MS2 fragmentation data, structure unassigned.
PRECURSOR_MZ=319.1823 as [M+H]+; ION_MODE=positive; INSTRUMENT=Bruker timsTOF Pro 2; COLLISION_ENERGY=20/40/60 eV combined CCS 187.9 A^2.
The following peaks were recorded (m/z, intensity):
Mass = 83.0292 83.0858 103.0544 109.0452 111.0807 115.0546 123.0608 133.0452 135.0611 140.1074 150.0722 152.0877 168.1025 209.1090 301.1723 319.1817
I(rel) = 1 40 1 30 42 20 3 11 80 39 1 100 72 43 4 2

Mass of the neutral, [M+H]+ basis: 319.1823 - 1.0073 = 318.1750 Da
Against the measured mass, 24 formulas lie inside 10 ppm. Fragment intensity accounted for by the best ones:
C15H24F2N2O3 -1.5 ppm, 67%
C18H23FN2O2 +2.1 ppm, 100%
C8H21F3N8O2 +3.4 ppm, 69%
C11H20F2N8O +6.9 ppm, 78%
C15H27FN2O2S -8.5 ppm, 67%
Formula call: C18H23FN2O2 | +2.1 ppm | RDBE 8
Main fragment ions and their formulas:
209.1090 C11H14FN2O+, loss of C7H10O
168.1025 C9H14NO2+, loss of C9H10FN
152.0877 C9H11FN+, loss of C9H13NO2
140.1074 C8H14NO+, loss of C10H10FNO
135.0611 C9H8F+, loss of C9H16N2O2
115.0546 C9H7+, loss of C9H17FN2O2
111.0807 C7H11O+, loss of C11H13FN2O
109.0452 C7H6F+, loss of C11H18N2O2; fluorobenzyl
83.0858 C6H11+, loss of C12H13FN2O2
This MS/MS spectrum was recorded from O=C(CC1CCCC1)NCC(=O)NC1CC1c1ccc(F)cc1, which has the formula C18H23FN2O2.
